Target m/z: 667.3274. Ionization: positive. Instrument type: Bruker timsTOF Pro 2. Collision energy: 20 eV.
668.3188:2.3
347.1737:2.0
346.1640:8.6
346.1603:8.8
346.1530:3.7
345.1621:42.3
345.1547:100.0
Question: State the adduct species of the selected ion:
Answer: [2M+Na]+
Question: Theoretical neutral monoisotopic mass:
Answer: 322.1681
Question: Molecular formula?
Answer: C20H22N2O2
Question: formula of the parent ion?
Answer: C40H44N4NaO4+
